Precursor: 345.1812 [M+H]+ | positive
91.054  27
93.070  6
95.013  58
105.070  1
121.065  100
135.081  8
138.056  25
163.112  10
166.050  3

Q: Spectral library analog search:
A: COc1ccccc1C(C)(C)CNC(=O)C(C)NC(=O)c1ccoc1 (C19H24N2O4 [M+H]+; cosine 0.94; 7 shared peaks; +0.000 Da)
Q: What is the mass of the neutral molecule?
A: 344.1736
Q: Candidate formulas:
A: C19H24N2O4 (+0.9 ppm), C9H26Cl2N10 (+5.9 ppm), C15H20N8O2 (+8.7 ppm); 51 CHNOPSFCl formulas within 10 ppm
Q: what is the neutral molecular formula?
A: C19H24N2O4
Q: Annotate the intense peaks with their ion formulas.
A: 163.112 C11H15O+, 138.056 C7H8NO2+, 121.065 C8H9O+, 95.013 C5H3O2+, 93.070 C7H9+, 91.054 C7H7+
Q: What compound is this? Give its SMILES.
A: COc1ccccc1CC(C)(C)NC(=O)C(C)NC(=O)c1ccoc1
Q: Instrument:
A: Bruker timsTOF Pro 2
Q: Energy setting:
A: 40 eV
Q: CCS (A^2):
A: 183.6
